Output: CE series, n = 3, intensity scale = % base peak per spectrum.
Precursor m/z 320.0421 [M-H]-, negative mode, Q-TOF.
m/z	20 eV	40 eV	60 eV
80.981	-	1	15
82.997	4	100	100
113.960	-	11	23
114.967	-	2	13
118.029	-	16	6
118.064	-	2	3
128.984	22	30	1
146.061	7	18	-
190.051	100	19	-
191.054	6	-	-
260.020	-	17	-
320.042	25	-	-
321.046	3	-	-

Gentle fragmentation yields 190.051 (C10H8NO3-) as the main ion, while stronger fragmentation makes 82.997 (C4H3S-) the main ion.
Question: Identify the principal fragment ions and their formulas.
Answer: 260.020 C13H10NOS2-; 190.051 C10H8NO3-; 146.061 C9H8NO-; 128.984 C5H5S2-; 118.029 C7H4NO-; 114.967 C4H3S2-; 113.960 C4H2S2-; 82.997 C4H3S-
Question: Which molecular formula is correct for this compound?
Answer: C15H15NO3S2
Question: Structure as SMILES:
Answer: CSc1ccsc1C(=O)Nc1ccc(CCC(=O)O)cc1
